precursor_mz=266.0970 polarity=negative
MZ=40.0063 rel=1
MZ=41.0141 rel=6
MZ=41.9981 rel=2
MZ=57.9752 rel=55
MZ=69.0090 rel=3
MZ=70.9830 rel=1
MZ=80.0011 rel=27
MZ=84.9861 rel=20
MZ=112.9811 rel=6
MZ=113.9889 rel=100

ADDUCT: [M-H]-
NEUTRAL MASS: 267.1041
FORMULA: C12H17N3O2S
FRAGMENTS: 113.9889 C3H2N2OS-, 84.9861 C2HN2S-, 41.0141 CHN2-
SMILES: COc1cnc(NC(=O)NCC2CC=CCC2)s1
NAME: 1-[(cyclohex-3-en-1-yl)methyl]-3-(5-methoxy-1,3-thiazol-2-yl)urea
INSTRUMENT: Orbitrap ID-X
COLLISION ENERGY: NCE 60%
